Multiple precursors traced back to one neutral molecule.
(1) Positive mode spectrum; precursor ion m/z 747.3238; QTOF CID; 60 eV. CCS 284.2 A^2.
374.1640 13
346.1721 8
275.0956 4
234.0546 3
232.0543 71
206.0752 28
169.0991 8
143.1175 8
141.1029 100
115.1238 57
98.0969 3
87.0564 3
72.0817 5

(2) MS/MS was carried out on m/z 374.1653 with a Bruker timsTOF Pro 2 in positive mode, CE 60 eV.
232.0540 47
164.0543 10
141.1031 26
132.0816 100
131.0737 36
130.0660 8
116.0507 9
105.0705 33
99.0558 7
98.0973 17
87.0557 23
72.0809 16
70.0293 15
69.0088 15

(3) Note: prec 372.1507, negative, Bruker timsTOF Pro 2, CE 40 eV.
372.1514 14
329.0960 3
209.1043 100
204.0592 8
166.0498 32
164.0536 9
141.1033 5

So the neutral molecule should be 373.1583 from 747.3238 as [2M+H]+; 373.1580 from 374.1653 as [M+H]+; 373.1580 from 372.1507 as [M-H]-.
- Formula: C18H23N5O2S
- Fragmentation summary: from the [M+H]+ precursor, 232.0540 C11H10N3OS+; 141.1031 C7H13N2O+; 105.0705 C8H9+; 98.0973 C6H12N+; 87.0557 C3H7N2O+
- Give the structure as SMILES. N1CCN(C(=O)Nc2nnc(-c3cc(C)cc(C)c3)s2)C(C(C)C)C1=O
